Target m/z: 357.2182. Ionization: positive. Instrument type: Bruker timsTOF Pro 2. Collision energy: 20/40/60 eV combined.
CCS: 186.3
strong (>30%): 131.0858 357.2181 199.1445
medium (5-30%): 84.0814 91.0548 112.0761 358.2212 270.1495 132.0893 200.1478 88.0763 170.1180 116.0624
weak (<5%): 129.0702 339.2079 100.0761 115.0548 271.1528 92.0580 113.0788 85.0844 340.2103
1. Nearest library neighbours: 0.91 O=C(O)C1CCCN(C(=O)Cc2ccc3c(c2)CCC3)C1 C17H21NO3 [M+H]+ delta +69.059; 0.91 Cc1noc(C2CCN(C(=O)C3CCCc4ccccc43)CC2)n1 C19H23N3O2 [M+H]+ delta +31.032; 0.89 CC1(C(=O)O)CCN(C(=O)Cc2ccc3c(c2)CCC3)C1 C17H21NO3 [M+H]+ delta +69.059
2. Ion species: [M+H]+
3. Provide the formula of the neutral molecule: C21H28N2O3
4. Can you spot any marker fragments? 100.0761 = methylene-morpholinium; 91.0548 = benzyl/tropylium; 84.0814 = tetrahydropyridinium (piperidine type)
5. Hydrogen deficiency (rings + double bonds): 9
6. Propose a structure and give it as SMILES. C1CCC(C(=O)N2CCCC(C(=O)N3CCOCC3)C2)c2ccccc21
